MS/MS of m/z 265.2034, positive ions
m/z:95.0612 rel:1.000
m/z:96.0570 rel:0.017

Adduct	[M+H]+
Neutral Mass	264.1950
Formula	C14H24N4O
Fragments	95.0612 C5H7N2+
Groups	urea, imidazole
Smiles	CC(NC(=O)NCc1nccn1C)C1CCCCC1
Instrument	Bruker timsTOF Pro 2
Collision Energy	60 eV
Ccs	170.2
